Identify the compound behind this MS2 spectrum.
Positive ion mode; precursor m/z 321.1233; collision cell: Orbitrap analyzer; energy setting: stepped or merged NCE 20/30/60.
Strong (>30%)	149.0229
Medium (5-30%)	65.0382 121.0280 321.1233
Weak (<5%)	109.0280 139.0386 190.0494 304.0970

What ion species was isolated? [M+H-H2O]+
PRECURSOR_FORMULA: C19H17N2O3+
Fragment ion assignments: 149.0229 C8H5O3+; 121.0280 C7H5O2+; 65.0382 C5H5+
Interpret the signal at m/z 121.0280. C7H5O2+
Identify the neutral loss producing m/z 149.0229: C11H12N2
What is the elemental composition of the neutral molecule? C19H18N2O4
Total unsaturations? 12
Functional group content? amide, alcohol, benzene ring, indole
Proposed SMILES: Cn1ccc2cc(C(O)CNC(=O)c3ccc4c(c3)OCO4)ccc21
